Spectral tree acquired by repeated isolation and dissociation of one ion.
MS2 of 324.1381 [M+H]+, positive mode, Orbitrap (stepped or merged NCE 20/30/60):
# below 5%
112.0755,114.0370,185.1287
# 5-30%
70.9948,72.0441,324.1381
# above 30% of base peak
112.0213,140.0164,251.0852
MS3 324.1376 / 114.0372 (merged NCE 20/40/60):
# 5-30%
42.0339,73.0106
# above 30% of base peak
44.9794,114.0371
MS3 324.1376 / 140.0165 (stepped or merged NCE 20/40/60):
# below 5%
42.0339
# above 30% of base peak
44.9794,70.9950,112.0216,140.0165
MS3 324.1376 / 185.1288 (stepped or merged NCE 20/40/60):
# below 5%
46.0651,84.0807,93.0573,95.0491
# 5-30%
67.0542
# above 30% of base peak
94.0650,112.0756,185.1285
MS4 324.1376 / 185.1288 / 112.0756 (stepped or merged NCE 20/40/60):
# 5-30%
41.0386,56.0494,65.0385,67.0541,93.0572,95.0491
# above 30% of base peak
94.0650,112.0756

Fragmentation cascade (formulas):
C15H22N3O3S+, minus C10H14N2O3 gives C5H8NS+
C15H22N3O3S+, minus C9H16N2O2 gives C6H6NOS+
C15H22N3O3S+, minus C6H5NOS gives C9H17N2O2+, minus C3H7NO gives C6H10NO+
{"formula": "C15H21N3O3S", "smiles": "Cc1nc(C)c(C(=O)N2C(C(=O)N(C)C)CC3OCCC32)s1"}
